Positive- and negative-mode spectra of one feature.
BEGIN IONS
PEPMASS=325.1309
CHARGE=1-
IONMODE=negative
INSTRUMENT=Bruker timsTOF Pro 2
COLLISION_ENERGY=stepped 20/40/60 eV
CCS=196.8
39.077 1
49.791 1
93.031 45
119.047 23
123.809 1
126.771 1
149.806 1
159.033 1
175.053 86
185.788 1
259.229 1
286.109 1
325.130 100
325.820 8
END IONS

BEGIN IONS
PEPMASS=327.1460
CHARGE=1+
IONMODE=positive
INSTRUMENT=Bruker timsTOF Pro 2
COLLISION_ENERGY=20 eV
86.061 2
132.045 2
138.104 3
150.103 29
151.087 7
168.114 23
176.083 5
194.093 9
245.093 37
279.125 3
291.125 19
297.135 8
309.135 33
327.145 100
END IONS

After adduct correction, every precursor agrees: 326.1382 from 325.1309 as [M-H]-; 326.1387 from 327.1460 as [M+H]+.
1. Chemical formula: C17H18N4O3
2. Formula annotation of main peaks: from the [M-H]- precursor, 175.053 C9H7N2O2-
3. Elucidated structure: n1(C)nccc1C1OCCC1NC(=O)Cc1noc2ccccc12
